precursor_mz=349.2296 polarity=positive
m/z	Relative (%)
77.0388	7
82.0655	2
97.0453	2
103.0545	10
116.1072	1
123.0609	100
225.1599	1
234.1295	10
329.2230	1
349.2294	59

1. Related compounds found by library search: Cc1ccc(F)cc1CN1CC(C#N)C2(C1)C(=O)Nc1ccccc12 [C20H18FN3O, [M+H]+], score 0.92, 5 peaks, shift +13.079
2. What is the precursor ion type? [M+H]+
3. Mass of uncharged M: 348.2213
4. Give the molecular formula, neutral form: C20H29FN2O2
5. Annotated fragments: 234.1295 C14H17FNO+; 123.0609 C8H8F+; 103.0545 C8H7+; 77.0388 C6H5+
6. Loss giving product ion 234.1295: C6H13NO
7. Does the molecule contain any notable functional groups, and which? amide; tertiary amine; benzene ring; piperidine; morpholine; aryl fluoride
8. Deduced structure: Cc1cc(F)ccc1CN1CCC(C(=O)N2CC(C)OC(C)C2)CC1
9. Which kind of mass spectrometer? Bruker timsTOF Pro 2
10. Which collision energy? 20/40/60 eV combined
11. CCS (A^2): 188.1
